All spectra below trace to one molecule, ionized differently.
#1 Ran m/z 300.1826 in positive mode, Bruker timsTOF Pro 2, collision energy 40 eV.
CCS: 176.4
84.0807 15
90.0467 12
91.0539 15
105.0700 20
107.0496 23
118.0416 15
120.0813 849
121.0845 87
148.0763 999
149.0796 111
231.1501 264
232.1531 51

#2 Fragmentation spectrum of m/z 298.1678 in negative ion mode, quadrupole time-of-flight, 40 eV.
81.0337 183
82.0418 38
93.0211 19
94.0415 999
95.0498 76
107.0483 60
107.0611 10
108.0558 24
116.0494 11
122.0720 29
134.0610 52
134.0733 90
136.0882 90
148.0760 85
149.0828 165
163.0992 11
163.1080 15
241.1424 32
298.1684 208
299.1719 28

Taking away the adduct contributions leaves 299.1753 from 300.1826 as [M+H]+; 299.1751 from 298.1678 as [M-H]-.
formula	C16H21N5O
fragments	from the [M-H]- precursor, 149.0828 C7H9N4-, 148.0760 C9H10NO-, 136.0882 C7H10N3-, 134.0733 C7H8N3-, 94.0415 C4H4N3-
smiles	CNC(=O)c1ccc(CN2CCCCC2c2nc[nH]n2)cc1
name	N-methyl-4-{[2-(1H-1,2,4-triazol-3-yl)piperidin-1-yl]methyl}benzamide
